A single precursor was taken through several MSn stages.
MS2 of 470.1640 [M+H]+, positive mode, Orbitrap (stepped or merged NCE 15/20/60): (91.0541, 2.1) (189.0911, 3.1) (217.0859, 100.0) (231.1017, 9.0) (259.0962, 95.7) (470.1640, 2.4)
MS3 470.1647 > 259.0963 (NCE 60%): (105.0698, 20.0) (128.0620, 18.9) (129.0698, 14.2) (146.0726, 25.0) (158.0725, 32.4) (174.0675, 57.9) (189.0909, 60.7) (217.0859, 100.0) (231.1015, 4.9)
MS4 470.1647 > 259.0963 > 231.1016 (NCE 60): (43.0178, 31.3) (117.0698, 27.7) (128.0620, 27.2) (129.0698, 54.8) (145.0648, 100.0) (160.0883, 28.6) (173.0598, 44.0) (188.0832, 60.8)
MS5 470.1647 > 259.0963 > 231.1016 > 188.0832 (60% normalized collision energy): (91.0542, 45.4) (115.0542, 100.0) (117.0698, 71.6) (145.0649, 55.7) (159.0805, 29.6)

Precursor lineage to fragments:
C25H28NO6S+ -(C10H13NO2S)-> C15H15O4+ -(CO)-> C14H15O3+ -(C2H3O)-> C12H12O2+
{"formula": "C25H27NO6S", "smiles": "COc1ccc2c(C)c(CCC(=O)NC(CSCc3ccccc3)C(=O)O)c(=O)oc2c1C", "name": "EiM07-20368"}
